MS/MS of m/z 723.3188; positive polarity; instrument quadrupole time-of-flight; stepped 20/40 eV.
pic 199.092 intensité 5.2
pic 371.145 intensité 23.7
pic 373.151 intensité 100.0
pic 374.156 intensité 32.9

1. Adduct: [2M+Na]+
2. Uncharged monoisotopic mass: 350.1630
3. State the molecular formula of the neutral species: C21H22N2O3
